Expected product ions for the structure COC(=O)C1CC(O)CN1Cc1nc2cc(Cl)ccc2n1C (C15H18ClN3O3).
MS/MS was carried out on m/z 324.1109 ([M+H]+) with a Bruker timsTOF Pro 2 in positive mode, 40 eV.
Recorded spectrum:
- major, 30-100%: 130.0868 158.0818 179.0377
- moderate, 5-30%: 100.0762 167.0376
- minor, 0-5%: 82.0656 144.0683 160.0875 192.1133
CCS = 174.9
